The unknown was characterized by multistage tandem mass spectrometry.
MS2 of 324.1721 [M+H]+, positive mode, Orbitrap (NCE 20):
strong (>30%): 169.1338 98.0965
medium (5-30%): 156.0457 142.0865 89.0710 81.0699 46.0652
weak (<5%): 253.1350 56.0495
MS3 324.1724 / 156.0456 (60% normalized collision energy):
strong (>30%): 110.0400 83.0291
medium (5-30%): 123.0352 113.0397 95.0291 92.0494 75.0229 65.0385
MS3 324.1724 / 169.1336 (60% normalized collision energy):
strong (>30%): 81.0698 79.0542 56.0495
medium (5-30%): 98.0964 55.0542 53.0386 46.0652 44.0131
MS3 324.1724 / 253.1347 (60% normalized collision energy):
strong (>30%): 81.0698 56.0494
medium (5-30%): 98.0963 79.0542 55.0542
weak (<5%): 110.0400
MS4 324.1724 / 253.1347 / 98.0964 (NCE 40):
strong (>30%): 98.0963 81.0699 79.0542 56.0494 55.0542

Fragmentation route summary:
C16H23FN3O3+, minus C9H16N2O gives C7H7FNO2+
C16H23FN3O3+, minus C7H6FNO2 gives C9H17N2O+
C16H23FN3O3+, minus C3H5NO gives C13H18FN2O2+, minus C7H6FNO2 gives C6H12N+
Formula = C16H22FN3O3
Smiles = C1(NC(=O)NCC)CCCC(OC(=O)Nc2ccc(F)cc2)C1
Name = 3-(3-Ethylureido)cyclohexyl (4-fluorophenyl)carbamate
